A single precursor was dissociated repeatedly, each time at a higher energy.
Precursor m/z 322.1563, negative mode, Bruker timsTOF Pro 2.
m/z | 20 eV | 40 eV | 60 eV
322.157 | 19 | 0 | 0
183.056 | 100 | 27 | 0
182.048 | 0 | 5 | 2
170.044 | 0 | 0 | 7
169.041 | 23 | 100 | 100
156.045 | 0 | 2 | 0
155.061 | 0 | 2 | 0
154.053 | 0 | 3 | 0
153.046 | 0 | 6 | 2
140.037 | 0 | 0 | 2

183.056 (C11H7N2O-) dominates at low energy and 169.041 (C10H5N2O-) at high energy.
adduct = [M-H]-
fragments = 183.056 C11H7N2O-; 169.041 C10H5N2O-
formula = C19H21N3O2
smiles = CC1CCC(NC(=O)Cn2cc(C#N)c(=O)c3ccccc32)CC1
name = 2-(3-cyano-4-oxo-1,4-dihydroquinolin-1-yl)-N-(4-methylcyclohexyl)acetamide
